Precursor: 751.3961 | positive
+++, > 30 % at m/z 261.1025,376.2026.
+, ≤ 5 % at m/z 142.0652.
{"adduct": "[2M+H]+", "neutral_mass": "375.1947", "formula": "C23H25N3O2", "fragments": "376.2026 C23H26N3O2+, 261.1025 C17H13N2O+", "groups": "amide; alcohol; aniline nitrogen; benzene ring; pyridine; piperidine", "smiles": "O=C(c1cccc(NCc2cnc3ccccc3c2)c1)N1CCCC(CO)C1", "instrument": "Bruker timsTOF Pro 2", "collision_energy": "20/40/60 eV combined", "ccs": "265.7"}
